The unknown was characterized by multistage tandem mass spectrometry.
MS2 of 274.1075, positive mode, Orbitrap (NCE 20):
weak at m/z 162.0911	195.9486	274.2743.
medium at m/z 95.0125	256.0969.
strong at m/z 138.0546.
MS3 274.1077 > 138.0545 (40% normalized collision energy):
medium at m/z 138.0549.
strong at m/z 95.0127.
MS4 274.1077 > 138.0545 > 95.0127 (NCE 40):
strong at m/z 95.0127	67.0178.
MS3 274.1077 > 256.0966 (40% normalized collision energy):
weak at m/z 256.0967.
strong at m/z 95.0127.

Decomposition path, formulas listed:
C15H16NO4+ -(C8H8O2)-> C7H8NO2+ -(C2H5N)-> C5H3O2+
C15H16NO4+ -(H2O)-> C15H14NO3+
{"adduct": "[M+H]+", "formula": "C15H15NO4", "smiles": "O=C(c1ccoc1)N1CCOc2ccccc2C1CO"}
